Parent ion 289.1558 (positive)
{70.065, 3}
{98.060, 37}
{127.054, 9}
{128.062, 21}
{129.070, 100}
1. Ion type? [M+H]+
2. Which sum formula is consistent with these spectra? C16H20N2O3
3. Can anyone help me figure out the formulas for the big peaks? 129.070 C10H9+; 128.062 C10H8+; 127.054 C10H7+; 98.060 C5H8NO+
4. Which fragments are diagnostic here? 70.065 = pyrrolinium (proline/pyrrolidine immonium)
5. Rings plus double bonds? 8
6. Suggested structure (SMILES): CN1C(=O)CCC1C(=O)NCC1(O)Cc2ccccc2C1
7. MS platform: Bruker timsTOF Pro 2
8. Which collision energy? 40 eV
9. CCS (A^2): 175.3
